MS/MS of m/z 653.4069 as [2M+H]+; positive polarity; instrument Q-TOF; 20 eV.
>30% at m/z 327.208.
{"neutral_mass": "326.1994", "formula": "C20H26N2O2", "fragments": "327.208 C20H27N2O2+", "rdbe": "9"}
